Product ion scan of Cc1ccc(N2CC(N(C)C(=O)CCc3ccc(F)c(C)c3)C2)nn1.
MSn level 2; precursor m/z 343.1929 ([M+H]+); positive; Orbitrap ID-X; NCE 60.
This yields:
70.065[5.8] (C4H8N+)|80.049[4.6] (C5H6N+)|93.044[4.9] (C5H5N2+)|94.065[3.0] (C6H8N+)|95.060[8.1] (C5H7N2+)|107.060[4.7] (C6H7N2+)|121.076[7.9] (C7H9N2+)|122.071[5.2] (C6H8N3+)|123.060[17.2] (C8H8F+)|133.063[4.0] (C7H7N3+)|136.087[3.5] (C7H10N3+)|137.076[3.1] (C9H10F+)|147.079[2.5] (C8H9N3+)|148.087[100.0] (C8H10N3+)|193.109[4.9] (C9H13N4O+)|205.108[3.7] (C10H13N4O+)
